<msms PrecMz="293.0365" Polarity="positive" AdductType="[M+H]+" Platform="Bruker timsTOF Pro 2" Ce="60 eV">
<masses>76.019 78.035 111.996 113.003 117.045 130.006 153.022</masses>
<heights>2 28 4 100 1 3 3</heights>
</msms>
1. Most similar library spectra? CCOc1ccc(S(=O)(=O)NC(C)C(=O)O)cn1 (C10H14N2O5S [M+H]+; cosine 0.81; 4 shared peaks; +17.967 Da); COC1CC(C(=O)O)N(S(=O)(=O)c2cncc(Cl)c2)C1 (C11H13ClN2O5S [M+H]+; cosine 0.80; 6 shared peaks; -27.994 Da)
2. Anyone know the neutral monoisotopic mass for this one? 292.0285
3. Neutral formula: C10H13ClN2O4S
4. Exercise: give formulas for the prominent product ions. 111.996 C5H3ClN+, 78.035 C5H4N+
5. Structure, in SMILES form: CCCC(NS(=O)(=O)c1cncc(Cl)c1)C(=O)O
